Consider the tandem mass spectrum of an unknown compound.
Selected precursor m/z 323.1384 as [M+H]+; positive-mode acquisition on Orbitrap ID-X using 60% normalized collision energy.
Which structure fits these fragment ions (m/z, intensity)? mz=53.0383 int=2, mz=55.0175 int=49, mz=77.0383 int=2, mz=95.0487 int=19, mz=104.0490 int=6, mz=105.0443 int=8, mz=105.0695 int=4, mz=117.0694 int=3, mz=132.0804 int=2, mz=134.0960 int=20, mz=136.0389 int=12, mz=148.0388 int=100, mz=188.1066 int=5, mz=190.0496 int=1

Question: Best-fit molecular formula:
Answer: C19H18N2O3
Question: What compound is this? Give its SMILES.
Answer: O=C(CCn1c(=O)oc2ccccc21)N1CCc2ccccc2C1
